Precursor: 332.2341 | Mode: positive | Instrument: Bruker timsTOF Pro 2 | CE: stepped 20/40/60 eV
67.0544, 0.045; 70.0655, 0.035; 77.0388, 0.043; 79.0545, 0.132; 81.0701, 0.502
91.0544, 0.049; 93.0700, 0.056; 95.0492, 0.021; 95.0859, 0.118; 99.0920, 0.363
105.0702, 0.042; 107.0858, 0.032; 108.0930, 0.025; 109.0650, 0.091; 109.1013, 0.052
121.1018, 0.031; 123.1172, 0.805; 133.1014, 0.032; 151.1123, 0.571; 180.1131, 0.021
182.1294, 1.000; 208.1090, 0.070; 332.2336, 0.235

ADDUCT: [M+H]+
CANDIDATE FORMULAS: C19H29N3O2 (+2.6 ppm), C18H34ClNO2 (-3.0 ppm), C16H33N3O2S (-7.6 ppm); 14 CHNOPSFCl formulas within 10 ppm
FORMULA: C19H29N3O2
FRAGMENTS: 182.1294 C9H16N3O+; 151.1123 C10H15O+; 123.1172 C9H15+; 99.0920 C5H11N2+; 81.0701 C6H9+
SMILES: CC(C)=CC1C(C(=O)N2CCN(Cc3cc(C)on3)CC2)C1(C)C
